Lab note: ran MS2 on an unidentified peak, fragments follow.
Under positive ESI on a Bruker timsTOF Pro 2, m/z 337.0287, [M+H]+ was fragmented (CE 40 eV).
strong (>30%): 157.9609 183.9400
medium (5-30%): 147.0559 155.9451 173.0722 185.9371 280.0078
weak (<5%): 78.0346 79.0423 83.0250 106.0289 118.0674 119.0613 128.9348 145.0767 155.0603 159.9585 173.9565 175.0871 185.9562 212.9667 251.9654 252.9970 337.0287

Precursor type [M+H]+; M(neutral) = 337.0287 - 1.0073 = 336.0214 Da.
The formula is C13H13BrN4O2 (-2.3 ppm, RDBE 9).
Fragment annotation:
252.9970 C10H10BrN2O+, loss of C3H4N2O
183.9400 C6H3BrNO+, loss of C7H11N3O
173.0722 C10H9N2O+, loss of C3H5BrN2O
157.9609 C5H5BrN+, loss of C8H9N3O2
155.9451 C5H3BrN+, loss of C8H11N3O2
147.0559 C8H7N2O+, loss of C5H7BrN2O
79.0423 C5H5N+, loss of C8H9BrN3O2
With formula C13H13BrN4O2, the structure that explains the spectrum is c1(Br)cnccc1C(=O)N1CCC(c2nc(C)no2)C1.
